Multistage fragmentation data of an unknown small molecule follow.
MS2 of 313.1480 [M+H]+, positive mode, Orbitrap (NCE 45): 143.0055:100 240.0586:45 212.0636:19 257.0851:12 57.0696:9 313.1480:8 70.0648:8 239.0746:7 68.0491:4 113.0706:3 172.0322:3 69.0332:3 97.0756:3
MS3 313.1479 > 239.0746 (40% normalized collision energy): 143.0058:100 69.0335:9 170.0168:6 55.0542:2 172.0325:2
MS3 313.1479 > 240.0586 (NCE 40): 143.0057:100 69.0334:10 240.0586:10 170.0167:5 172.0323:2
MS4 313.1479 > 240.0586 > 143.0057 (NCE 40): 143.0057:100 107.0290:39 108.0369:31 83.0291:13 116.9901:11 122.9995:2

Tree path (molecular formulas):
C16H23ClFN2O+ -(C4H10O)-> C12H13ClFN2+
C16H23ClFN2O+ -(C4H11N)-> C12H12ClFNO+ -(C5H7NO)-> C7H5ClF+
1. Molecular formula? C16H22ClFN2O
2. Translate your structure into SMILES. CC(C)(C)NC(=O)C1CCN(Cc2c(F)cccc2Cl)C1
